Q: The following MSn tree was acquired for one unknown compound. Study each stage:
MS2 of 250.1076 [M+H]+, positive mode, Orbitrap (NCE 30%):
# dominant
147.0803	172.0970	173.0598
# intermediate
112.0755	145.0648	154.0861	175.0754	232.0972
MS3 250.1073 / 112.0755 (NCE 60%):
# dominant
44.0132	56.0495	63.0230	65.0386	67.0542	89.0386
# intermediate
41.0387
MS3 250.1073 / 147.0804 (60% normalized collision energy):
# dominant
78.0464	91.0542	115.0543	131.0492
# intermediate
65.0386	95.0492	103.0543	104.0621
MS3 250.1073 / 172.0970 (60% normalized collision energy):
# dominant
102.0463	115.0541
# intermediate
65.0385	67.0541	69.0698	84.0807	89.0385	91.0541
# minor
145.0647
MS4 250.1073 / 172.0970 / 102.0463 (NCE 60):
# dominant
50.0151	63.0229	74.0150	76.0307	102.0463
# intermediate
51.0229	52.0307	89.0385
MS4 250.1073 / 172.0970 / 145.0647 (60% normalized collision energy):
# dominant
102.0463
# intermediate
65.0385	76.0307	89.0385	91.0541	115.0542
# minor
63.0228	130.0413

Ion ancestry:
C13H16NO4+, minus C3H5NO3 gives C10H11O+
Q: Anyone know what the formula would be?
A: C13H15NO4
Q: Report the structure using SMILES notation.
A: COc1cccc(C2C(C(=O)O)CC(=O)N2C)c1
